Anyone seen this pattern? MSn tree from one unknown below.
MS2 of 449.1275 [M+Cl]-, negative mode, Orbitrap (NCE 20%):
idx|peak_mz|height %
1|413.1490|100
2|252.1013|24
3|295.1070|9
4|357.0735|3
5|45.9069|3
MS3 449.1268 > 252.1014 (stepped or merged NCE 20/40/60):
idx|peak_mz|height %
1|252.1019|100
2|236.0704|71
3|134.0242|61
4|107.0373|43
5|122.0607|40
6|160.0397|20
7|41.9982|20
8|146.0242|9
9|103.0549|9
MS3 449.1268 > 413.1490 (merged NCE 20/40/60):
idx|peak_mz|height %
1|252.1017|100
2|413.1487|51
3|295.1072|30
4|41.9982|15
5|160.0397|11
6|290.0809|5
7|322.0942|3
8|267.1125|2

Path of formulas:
C25H22ClN2O4- -(ClH)-> C25H21N2O4-
1. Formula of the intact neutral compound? C25H22N2O4
2. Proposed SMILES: c1cc(NC(=O)C(Cc2ccccc2)NC(=O)c2cc3ccccc3o2)cc(OC)c1
3. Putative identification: EiM08-08779
